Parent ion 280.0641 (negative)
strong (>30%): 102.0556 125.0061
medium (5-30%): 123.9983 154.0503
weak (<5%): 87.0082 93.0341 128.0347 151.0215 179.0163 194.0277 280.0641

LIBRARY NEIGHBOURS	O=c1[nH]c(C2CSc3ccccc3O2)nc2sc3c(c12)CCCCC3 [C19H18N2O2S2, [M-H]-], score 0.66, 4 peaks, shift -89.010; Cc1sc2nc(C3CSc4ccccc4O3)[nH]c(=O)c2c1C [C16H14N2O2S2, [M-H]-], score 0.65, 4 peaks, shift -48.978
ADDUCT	[M-H]-
CANDIDATE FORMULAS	C7H16N5O3PS (+0.8 ppm), C8H15F4NO3S (+1.8 ppm), C13H15NO4S (-2.9 ppm); 14 CHNOPSFCl formulas within 5 ppm
FORMULA	C13H15NO4S
FRAGMENTS	125.0061 C6H5OS-; 123.9983 C6H4OS-; 102.0556 C4H8NO2-
SMILES	CC(C)(NC(=O)C1CSc2ccccc2O1)C(=O)O
INSTRUMENT	Orbitrap ID-X
COLLISION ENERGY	30% (normalized)
